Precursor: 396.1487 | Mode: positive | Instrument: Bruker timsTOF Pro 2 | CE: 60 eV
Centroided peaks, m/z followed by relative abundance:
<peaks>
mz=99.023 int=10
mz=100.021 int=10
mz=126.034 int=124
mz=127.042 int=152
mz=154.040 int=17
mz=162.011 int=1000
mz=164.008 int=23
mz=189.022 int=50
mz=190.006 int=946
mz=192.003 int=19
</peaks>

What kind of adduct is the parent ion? [M+H]+
Computed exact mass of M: 395.1401
Elemental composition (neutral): C22H22ClN3O2
Annotate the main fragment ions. 190.006 C10H5ClNO+; 162.011 C9H5ClN+; 127.042 C9H5N+
Which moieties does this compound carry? amide; aniline nitrogen; benzene ring; pyridine; piperazine; aryl chloride
Please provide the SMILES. CCOc1ccccc1N1CCN(C(=O)c2ccc(Cl)c3cccnc23)CC1
